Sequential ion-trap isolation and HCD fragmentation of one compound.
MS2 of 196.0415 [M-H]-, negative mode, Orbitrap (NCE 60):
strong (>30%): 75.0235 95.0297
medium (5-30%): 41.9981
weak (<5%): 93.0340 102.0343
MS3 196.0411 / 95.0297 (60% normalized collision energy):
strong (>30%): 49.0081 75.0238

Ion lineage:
C9H7FNO3-, minus C3H3NO3 gives C6H4F-
{"formula": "C9H8FNO3", "smiles": "O=C(O)CNC(=O)c1ccccc1F"}
